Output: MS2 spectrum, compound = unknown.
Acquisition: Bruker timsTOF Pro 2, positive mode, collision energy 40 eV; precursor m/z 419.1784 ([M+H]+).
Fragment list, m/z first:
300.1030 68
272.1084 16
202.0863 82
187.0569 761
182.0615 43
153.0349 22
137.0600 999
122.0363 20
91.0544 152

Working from [M+H]+: M = 419.1784 - 1.0073 = 418.1711 Da.
Taking C22H24F2N2O4 from the 153 candidates at 10 ppm (+1.7 ppm error, RDBE 11).
Formulas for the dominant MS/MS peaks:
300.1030 C17H15FNO3+, loss of C5H10FNO
202.0863 C12H12NO2+, loss of C10H13F2NO2
187.0569 C9H9F2O2+, loss of C13H16N2O2
182.0615 C9H9FNO2+, loss of C13H16FNO2
137.0600 C8H9O2+, loss of C14H16F2N2O2
91.0544 C7H7+, loss of C15H18F2N2O4; benzyl/tropylium
Structural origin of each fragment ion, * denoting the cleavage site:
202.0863 *C(=O)c1ccc(CN2CCCC2=O)cc1
187.0569 *Cc1ccc(OC(F)F)c(OC)c1
137.0600 *Cc1ccc(O*)c(OC)c1
91.0544 *Cc1ccc(*)cc1
Assigned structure COc1cc(CN(C)C(=O)c2ccc(CN3CCCC3=O)cc2)ccc1OC(F)F; molecular formula C22H24F2N2O4.
